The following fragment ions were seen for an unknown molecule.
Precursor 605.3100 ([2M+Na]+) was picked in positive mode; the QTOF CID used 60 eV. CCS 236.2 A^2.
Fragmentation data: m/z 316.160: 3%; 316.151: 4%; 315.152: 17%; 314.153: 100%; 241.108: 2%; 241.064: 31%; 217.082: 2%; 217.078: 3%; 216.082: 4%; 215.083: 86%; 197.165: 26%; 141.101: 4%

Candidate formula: C12H25N3O3S
Propose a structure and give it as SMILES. CCC(C)NC(=O)N1CCCCC1CNS(C)(=O)=O
